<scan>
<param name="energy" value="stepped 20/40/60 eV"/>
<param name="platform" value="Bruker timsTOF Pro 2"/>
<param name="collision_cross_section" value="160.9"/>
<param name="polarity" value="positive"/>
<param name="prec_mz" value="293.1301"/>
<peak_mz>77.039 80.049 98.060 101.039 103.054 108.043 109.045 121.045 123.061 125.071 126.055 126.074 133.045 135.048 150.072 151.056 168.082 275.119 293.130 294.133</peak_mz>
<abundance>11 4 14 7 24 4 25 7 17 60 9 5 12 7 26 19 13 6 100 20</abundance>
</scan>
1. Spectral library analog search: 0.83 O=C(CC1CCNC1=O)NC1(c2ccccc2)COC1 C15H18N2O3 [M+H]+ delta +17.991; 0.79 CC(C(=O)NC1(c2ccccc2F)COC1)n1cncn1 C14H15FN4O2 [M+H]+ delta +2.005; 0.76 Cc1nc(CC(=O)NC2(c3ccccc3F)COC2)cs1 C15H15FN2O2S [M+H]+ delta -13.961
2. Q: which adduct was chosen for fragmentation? [M+H]+
3. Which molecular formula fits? C15H17FN2O3
4. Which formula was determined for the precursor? C15H18FN2O3+
5. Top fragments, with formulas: 150.072 C9H9FN+, 125.071 C6H9N2O+, 109.045 C7H6F+
6. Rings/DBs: 8
7. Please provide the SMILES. O=C1CC(C(=O)NC2(c3ccccc3F)COC2)CCN1
